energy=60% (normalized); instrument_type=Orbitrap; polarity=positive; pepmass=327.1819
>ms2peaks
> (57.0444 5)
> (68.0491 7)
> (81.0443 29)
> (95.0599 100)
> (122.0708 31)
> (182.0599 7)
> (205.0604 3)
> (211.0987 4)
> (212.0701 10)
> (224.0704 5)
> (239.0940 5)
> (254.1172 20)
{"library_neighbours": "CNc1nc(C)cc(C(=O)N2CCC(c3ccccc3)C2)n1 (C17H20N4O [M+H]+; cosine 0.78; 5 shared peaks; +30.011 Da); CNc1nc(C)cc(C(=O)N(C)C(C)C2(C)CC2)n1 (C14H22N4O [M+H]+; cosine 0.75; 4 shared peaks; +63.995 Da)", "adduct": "[M+H]+", "candidate_formulas": "C18H22N4O2 (+1.1 ppm), C15H23FN4O3 (-2.4 ppm), C13H23ClN8 (+3.7 ppm), C16H27N2O3P (-4.0 ppm), C17H27ClN2O2 (-4.5 ppm); 15 CHNOPSFCl formulas within 5 ppm", "formula": "C18H22N4O2", "smiles": "C1CCc2c(OC)cccc2N(C(=O)c2cc(C)nc(NC)n2)C1"}
